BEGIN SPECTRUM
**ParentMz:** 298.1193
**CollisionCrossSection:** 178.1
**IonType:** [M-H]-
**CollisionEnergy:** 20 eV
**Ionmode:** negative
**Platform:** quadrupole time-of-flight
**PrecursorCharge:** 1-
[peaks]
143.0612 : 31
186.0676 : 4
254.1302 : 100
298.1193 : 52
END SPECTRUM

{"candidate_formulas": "C16H17N3O3 (-1.4 ppm), C9H22FN5OS2 (+5.3 ppm), C10H22ClN3O5 (+5.9 ppm), C10H19F2N3O5 (-9.0 ppm), C12H21N5S2 (+9.2 ppm); 31 CHNOPSFCl formulas within 10 ppm", "formula": "C16H17N3O3", "rdbe": "10", "smiles": "O=C(O)C1CCCN(C(=O)c2cncn2-c2ccccc2)C1"}
